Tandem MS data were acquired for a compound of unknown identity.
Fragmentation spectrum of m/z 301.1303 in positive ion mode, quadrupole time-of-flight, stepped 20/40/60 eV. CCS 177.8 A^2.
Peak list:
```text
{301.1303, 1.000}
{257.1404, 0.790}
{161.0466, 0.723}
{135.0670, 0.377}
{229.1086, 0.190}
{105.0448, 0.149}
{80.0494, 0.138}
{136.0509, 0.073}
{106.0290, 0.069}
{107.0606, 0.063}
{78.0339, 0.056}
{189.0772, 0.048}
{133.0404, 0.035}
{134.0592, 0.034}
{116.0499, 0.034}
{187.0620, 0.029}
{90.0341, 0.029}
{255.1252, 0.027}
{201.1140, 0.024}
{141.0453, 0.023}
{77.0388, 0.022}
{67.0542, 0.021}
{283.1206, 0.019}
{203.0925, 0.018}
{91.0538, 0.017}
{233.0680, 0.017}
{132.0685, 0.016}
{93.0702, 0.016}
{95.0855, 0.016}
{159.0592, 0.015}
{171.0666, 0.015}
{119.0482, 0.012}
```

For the [M+H]+ case the neutral comes to 301.1303 - 1.0073 = 300.1230 Da.
Even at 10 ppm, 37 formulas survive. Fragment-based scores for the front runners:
C12H17FN4O4 -1.2 ppm, 65%
C15H16N4O3 +2.6 ppm, 99%
C11H20F3N2O2P +5.2 ppm, 66%
C9H17N8O2P +6.0 ppm, 97%
C10H14F2N8O -9.5 ppm, 71%
The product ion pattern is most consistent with C15H16N4O3 (mass error +2.6 ppm, RDBE 10).
Major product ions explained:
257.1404 C14H17N4O+, loss of carbon dioxide (CO2)
229.1086 C12H13N4O+, loss of C3H4O2
161.0466 C7H5N4O+, loss of C8H12O2
135.0670 C6H7N4+, loss of C9H10O3
106.0290 C6H4NO+, loss of C9H13N3O2
What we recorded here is 2-[(1H-1,2,3-benzotriazol-5-yl)carbamoyl]spiro[3.3]heptane-2-carboxylic acid, with formula C15H16N4O3 and SMILES OC(=O)C1(C(=O)Nc2ccc3[nH]nnc3c2)CC2(CCC2)C1.
